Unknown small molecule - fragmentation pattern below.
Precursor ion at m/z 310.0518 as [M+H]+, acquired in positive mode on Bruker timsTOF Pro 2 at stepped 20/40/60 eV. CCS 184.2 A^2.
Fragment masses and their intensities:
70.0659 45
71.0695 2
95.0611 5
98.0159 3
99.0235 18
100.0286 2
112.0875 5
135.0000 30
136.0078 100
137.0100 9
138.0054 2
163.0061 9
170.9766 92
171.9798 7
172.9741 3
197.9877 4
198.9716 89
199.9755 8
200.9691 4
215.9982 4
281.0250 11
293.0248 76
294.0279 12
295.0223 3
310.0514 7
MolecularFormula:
C14H13Cl2N3O
Give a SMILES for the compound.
NC1(c2noc(C=Cc3cc(Cl)ccc3Cl)n2)CCC1
